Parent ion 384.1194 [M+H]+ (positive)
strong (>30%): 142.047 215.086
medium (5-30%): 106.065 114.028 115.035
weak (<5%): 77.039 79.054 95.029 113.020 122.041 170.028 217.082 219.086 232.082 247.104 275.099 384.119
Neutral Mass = 383.1115
Candidate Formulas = C25H15F2NO (-0.1 ppm), C17H19F2N3O3S (+1.6 ppm), C15H24F2NO4PS (-2.7 ppm), C9H24ClF2N7OS2 (-5.0 ppm), C14H23FNO8P (-6.3 ppm); 134 CHNOPSFCl formulas within 10 ppm
Formula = C17H19F2N3O3S
Precursor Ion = C17H20F2N3O3S+
Fragments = 142.047 C7H6F2N+, 115.035 C6H5F2+, 106.065 C7H8N+
Rdbe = 9
Smiles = Cc1ccc(NC(=O)CNc2cc(F)cc(F)c2)cc1S(=O)(=O)N(C)C
Instrument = Bruker timsTOF Pro 2
Collision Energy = stepped 20/40/60 eV
Ccs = 187.3
